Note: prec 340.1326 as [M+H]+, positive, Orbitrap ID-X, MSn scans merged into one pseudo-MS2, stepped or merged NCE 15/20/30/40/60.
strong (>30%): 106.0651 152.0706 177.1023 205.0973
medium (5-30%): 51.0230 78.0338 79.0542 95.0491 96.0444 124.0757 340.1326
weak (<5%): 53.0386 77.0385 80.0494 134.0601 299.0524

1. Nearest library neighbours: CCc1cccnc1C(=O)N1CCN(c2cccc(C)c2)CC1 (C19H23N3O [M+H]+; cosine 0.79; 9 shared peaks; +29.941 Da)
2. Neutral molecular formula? C15H21N3O4S
3. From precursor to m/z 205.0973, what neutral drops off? C4H9NO2S
4. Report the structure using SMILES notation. CCc1cccnc1C(=O)NC(C)C(=O)N1CCS(=O)(=O)CC1
